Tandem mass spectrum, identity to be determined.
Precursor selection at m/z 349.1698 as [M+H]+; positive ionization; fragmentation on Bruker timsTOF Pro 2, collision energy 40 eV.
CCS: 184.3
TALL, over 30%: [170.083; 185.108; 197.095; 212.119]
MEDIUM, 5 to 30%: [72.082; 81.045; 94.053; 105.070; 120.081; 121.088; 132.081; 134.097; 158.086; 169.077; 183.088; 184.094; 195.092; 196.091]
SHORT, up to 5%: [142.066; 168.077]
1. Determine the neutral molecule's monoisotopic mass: 348.1620
2. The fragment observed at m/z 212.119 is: C13H14N3+
3. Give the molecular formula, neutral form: C17H24N4O2S
4. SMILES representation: CCN(CC)S(=O)(=O)c1cc(C)c(C)c(NCc2ncccn2)c1
